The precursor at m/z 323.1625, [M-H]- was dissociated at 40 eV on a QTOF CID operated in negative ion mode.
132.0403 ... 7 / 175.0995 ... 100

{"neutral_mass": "324.1699", "candidate_formulas": "C17H20N6O (-0.3 ppm), C13H25FN2O6 (+0.3 ppm), C9H22ClFN10 (-1.1 ppm), C14H26F2N2O2S (+4.5 ppm), C11H22F2N6O3 (-7.3 ppm); 34 CHNOPSFCl formulas within 10 ppm", "formula": "C17H20N6O", "precursor_ion": "C17H19N6O-", "fragments": "175.0995 C9H11N4-", "smiles": "c1(C(C)C)nnc2ccc(NC(=O)C3CCn4cncc4C3)cn12"}
